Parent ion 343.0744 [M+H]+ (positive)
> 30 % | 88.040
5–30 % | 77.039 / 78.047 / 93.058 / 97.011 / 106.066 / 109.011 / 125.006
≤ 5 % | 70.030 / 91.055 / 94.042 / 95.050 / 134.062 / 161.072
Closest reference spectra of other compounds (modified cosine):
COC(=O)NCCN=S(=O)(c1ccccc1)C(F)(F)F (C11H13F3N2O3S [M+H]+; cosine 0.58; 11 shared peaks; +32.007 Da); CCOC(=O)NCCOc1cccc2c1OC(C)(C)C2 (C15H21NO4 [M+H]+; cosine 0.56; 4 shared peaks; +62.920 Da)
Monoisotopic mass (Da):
342.0661
Candidate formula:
C12H14F4N2O3S
Total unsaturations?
5
Compound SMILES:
O=C(NCCN=S(=O)(c1ccccc1)C(F)(F)F)OCCF
Which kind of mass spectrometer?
Bruker timsTOF Pro 2
Which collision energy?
60 eV
CCS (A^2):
162.4
